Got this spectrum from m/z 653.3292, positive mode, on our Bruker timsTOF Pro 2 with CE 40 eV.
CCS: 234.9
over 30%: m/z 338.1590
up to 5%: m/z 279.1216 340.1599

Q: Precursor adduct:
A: [2M+Na]+
Q: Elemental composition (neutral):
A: C16H21N5O2
Q: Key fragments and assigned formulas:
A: 338.1590 C16H21N5NaO2+
Q: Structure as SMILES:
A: NC(=O)CC1(O)CCCN(Cc2cnn(-c3ccccc3)n2)C1
